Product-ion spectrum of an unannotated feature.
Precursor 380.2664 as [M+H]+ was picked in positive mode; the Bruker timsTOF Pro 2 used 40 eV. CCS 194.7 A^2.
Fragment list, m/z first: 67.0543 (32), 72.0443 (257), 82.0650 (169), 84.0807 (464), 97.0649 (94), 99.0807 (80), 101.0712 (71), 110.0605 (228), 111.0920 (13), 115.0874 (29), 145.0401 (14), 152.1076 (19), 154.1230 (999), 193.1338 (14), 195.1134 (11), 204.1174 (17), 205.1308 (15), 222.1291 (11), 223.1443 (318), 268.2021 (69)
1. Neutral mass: 379.2583
2. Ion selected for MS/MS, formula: C19H34N5O3+
3. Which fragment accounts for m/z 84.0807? C5H10N+
4. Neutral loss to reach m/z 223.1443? C7H15N3O
5. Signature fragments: 84.0807 = tetrahydropyridinium (piperidine type)
6. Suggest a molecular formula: C19H33N5O3
7. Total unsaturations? 6
8. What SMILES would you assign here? C1COCCC1C(NC1CCN(C(=O)N(C)C)CC1)c1nc(C(C)C)no1
